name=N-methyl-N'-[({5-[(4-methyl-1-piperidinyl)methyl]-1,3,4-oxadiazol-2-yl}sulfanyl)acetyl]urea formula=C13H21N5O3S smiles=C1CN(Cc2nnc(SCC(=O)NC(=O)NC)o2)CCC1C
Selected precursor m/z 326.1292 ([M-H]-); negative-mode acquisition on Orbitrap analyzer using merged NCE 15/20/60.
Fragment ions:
m/z  Abund  Annotation
41.014  0.02  CHN2-
41.998  0.10  CNO-
57.975  0.33  CNS-
114.996  0.28  C3H3N2OS-
212.086  0.09  C9H14N3OS-
269.108  1.00  C11H17N4O2S-
